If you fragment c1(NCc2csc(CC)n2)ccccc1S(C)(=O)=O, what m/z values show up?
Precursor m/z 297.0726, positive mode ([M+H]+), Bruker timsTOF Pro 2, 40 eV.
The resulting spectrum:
#MZ,RelativeIntensity,label
70.996,44.9,
126.038,100.0,C6H8NS+
130.065,7.7,
